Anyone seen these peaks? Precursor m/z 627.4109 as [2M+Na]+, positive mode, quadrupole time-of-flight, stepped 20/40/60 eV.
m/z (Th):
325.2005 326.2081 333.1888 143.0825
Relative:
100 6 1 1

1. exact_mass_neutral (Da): 302.2107
2. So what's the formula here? C17H26N4O
3. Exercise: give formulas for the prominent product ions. 325.2005 C17H26N4NaO+
4. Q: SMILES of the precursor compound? Cc1c(NC(=O)C23CCCN2CCC3)cnn1C1CCCC1
